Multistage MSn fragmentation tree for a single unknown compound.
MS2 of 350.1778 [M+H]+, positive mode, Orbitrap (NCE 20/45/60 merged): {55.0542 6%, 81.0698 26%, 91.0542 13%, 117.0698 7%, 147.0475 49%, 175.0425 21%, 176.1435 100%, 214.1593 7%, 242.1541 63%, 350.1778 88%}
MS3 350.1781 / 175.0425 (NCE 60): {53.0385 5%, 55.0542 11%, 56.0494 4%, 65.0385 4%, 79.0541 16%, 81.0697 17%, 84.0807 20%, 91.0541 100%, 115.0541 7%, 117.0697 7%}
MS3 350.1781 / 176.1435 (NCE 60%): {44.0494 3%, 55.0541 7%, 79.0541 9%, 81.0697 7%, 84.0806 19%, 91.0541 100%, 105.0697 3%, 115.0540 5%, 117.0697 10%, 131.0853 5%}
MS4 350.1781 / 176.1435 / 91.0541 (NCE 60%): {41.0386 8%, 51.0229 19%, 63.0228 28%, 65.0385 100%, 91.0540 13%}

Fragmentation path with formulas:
C19H28NO3S+, minus C12H17N gives C7H11O3S+
C19H28NO3S+, minus C7H10O3S gives C12H18N+, minus C5H11N gives C7H7+
Question: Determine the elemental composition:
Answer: C19H27NO3S
Question: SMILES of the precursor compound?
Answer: O=C(CC1CCCS(=O)(=O)C1)N1CCC(Cc2ccccc2)CC1
